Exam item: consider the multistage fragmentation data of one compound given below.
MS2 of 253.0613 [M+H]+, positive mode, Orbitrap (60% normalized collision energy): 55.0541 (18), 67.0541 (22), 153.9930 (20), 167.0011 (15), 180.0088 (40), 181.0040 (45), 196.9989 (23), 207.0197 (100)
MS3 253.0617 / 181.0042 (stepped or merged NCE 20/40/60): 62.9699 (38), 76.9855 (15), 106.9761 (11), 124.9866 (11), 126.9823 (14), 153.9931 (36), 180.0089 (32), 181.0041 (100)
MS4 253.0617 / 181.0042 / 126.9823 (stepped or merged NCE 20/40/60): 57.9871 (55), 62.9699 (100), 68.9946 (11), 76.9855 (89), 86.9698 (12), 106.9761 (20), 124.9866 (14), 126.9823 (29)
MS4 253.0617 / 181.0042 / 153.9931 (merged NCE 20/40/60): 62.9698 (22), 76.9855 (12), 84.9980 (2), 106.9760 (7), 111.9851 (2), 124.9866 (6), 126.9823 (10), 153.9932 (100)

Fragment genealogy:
C9H12F3N2OS+, minus C4H8O gives C5H4F3N2S+, minus C2H2N2 gives C3H2F3S+
C9H12F3N2OS+, minus C4H8O gives C5H4F3N2S+, minus CHN gives C4H3F3NS+
Which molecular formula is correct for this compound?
C9H11F3N2OS
Any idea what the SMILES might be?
n1cc(C(F)(F)F)sc1N1CCCC(O)C1
